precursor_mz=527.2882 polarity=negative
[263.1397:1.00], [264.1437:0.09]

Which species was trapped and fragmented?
[2M-H]-
Composition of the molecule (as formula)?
C14H20N2O3
Interpreted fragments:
263.1397 C14H19N2O3-
Instrument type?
Bruker timsTOF Pro 2
Collision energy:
40 eV
Collision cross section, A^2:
238.7
